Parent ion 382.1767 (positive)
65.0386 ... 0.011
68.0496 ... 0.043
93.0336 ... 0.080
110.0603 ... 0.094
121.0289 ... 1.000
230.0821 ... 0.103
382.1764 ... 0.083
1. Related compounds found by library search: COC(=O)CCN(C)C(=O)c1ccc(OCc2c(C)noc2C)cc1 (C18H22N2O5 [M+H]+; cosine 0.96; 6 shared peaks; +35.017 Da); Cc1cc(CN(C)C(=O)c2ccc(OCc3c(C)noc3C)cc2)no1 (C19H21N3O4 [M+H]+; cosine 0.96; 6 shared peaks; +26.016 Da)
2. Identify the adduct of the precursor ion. [M+H]+
3. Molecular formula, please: C21H23N3O4
4. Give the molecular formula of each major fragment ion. 230.0821 C13H12NO3+, 121.0289 C7H5O2+, 110.0603 C6H8NO+, 93.0336 C6H5O+, 68.0496 C4H6N+
5. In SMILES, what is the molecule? Cc1cc(C2CCCN2C(=O)c2ccc(OCc3c(C)noc3C)cc2)no1
6. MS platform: Bruker timsTOF Pro 2
7. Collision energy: 20/40/60 eV combined
8. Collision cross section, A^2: 198.9
